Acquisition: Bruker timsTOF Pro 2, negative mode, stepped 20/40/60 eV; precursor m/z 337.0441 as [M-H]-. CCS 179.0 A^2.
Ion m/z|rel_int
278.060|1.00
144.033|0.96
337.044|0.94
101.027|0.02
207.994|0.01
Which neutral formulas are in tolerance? C13H14N4O3S2 (+1.9 ppm), C18H11FN2O2S (-3.4 ppm), C16H10F4N2S (+3.8 ppm), C16H8ClFN6 (+9.1 ppm); 127 CHNOPSFCl formulas within 10 ppm
Provide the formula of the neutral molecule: C13H14N4O3S2
Which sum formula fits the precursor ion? C13H13N4O3S2-
What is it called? 4-(pyrrolidine-1-sulfonyl)-N-(1,3,4-thiadiazol-2-yl)benzamide
SMILES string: c1cc(C(=O)Nc2nncs2)ccc1S(=O)(=O)N1CCCC1
